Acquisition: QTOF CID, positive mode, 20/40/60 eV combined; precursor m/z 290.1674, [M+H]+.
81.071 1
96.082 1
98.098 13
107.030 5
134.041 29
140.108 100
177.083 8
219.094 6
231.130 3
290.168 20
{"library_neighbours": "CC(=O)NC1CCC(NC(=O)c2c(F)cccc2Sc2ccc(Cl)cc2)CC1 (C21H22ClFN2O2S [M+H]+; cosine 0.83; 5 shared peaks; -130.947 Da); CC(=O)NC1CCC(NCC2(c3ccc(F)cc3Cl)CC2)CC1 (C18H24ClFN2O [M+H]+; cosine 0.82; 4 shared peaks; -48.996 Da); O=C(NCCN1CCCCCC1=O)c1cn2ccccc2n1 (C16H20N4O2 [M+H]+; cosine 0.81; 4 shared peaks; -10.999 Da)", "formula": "C16H20FN3O", "smiles": "CC(=O)N1CCN(Cc2ccc(F)cc2C#N)C(C)(C)C1"}
